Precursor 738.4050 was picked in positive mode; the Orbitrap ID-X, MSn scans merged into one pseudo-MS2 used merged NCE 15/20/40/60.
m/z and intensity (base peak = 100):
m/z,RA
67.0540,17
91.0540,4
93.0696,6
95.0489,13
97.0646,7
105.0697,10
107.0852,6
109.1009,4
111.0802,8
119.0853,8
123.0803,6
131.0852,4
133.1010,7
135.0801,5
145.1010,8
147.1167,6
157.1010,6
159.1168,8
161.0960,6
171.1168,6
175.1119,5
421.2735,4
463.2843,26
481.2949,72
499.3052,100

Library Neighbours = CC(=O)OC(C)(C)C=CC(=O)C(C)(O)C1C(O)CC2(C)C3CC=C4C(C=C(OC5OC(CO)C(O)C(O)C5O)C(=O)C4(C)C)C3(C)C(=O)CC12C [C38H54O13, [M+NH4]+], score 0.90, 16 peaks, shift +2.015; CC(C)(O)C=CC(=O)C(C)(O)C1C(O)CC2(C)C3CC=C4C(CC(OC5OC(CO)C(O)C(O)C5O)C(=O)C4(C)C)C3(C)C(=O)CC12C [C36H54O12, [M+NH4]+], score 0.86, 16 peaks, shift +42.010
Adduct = [M+NH4]+
Formula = C38H56O13
Fragments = 499.3052 C30H43O6+; 481.2949 C30H41O5+; 463.2843 C30H39O4+; 95.0489 C6H7O+; 67.0540 C5H7+
Class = Steroids and steroid derivatives / Steroidal glycosides
Groups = ester, ketone, alcohol, glycoside, steroid-type tetracycle
Smiles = CC1(C)C(=O)C(OC2OC(CO)C(O)C(O)C2O)CC2C1=CCC1C2(C)C(=O)CC2(C)C(C(C)(O)C(=O)C=CC(C)(C)OC(C)=O)C(O)CC12C
Name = Arvenin I
Reported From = Citrullus colocynthis, Iberis umbellata
